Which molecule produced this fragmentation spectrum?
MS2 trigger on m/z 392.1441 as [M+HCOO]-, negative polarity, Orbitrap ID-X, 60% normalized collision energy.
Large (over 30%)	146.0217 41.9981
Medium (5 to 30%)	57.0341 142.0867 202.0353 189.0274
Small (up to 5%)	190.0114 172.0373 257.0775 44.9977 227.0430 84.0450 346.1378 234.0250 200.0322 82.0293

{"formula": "C15H20F3N3O3", "groups": "amide; alcohol; tertiary amine; pyridine; morpholine; trifluoromethyl", "smiles": "CC1COCC(CO)(CNC(=O)c2ccnc(C(F)(F)F)c2)N1C"}
